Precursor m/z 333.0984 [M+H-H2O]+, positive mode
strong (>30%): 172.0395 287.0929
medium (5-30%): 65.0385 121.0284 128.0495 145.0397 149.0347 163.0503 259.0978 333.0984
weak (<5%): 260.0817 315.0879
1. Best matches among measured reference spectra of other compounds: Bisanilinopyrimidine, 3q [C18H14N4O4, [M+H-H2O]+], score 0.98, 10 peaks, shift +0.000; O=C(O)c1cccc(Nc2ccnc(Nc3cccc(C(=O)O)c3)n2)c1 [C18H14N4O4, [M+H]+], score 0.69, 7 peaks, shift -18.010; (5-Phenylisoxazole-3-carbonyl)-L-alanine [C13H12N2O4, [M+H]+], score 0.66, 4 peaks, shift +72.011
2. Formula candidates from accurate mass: C18H14N4O4 (+0.5 ppm), C16H22ClF2O2P (+0.8 ppm), C11H11FN10O3 (+4.9 ppm); 52 CHNOPSFCl formulas within 5 ppm
3. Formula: C18H14N4O4
4. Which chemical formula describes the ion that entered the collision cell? C18H13N4O3+
5. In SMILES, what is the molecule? O=C(O)c1cccc(Nc2ccnc(Nc3ccccc3C(=O)O)n2)c1
6. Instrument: Orbitrap ID-X
7. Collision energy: 60% (normalized)
